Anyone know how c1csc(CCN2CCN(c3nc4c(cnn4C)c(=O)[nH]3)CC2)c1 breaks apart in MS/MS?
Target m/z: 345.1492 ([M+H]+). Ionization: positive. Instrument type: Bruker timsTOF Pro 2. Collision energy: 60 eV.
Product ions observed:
S (30-100%): m/z 111.0269 / 149.0465
M (5-30%): m/z 67.0547 / 77.0391 / 175.0624 / 190.0724 / 192.0886 / 218.1041
W (0-5%): m/z 85.0111 / 107.0246 / 113.0229 / 124.0517 / 125.0428 / 148.0513 / 189.0657 / 216.0886
Collision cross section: 184.3
